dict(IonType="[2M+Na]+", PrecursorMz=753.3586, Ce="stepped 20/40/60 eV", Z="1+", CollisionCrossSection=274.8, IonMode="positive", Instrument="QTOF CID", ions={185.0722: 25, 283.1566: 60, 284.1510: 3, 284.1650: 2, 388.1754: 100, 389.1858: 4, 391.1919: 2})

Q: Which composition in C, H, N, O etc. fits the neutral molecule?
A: C20H23N5O2
Q: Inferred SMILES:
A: Cc1cc(CN2CCN(C(=O)c3cnn(-c4ccccc4C)c3)CC2)no1
Q: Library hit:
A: 1-[(5-methyl-1,2-oxazol-3-yl)methyl]-4-[1-(2-methylphenyl)-1H-pyrazole-4-carbonyl]piperazine
